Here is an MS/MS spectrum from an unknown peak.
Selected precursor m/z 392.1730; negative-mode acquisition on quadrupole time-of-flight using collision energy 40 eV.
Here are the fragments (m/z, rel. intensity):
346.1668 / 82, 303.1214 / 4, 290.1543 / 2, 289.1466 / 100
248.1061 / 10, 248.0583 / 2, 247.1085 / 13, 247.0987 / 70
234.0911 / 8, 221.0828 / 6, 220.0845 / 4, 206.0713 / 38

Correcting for [M+HCOO]-, the parent compound comes out at 392.1730 - 44.9982 = 347.1748 Da.
My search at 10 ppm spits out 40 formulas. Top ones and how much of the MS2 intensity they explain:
C20H21N5O +0.5 ppm, 99%
C12H25N7O3S +2.4 ppm, 93%
C12H25F4N5S -5.4 ppm, 93%
C15H27FN3O3P -7.5 ppm, 94%
Most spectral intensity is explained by C20H21N5O; it sits at +0.5 ppm with RDBE 13.
Diagnostic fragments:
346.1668 C20H20N5O-, loss of formic acid from the adduct (CH2O2)
289.1466 C18H17N4-, loss of C3H5NO3
247.0987 C15H11N4-, loss of C6H11NO3
221.0828 C13H9N4-, loss of C8H13NO3
206.0713 C13H8N3-, loss of C8H14N2O3
These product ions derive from C(=O)(NC)C1CCCN(c2cc(C)c(C#N)c3nc4ccccc4n23)C1, molecular formula C20H21N5O.
A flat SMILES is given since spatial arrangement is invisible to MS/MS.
